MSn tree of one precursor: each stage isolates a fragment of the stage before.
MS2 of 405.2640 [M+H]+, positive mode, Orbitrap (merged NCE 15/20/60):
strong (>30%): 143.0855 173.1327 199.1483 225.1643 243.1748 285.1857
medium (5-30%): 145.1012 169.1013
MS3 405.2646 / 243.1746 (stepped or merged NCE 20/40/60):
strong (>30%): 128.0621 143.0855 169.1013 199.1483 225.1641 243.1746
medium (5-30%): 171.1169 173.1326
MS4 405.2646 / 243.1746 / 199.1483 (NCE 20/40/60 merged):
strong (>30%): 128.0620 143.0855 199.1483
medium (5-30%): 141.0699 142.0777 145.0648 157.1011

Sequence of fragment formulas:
C24H37O5+, minus C7H14O4 gives C17H23O+, minus C2H4O gives C15H19+
Formula	C24H36O5
Class	Organoheterocyclic compounds > Lactones > Delta valerolactones
Name	lovastatin
Smiles	C(=O)(OC1CC(C)C=C2C=CC(C)C(CCC3CC(O)CC(=O)O3)C21)C(C)CC
Reported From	Aspergillus terreus, Monascus ruber and 3 more
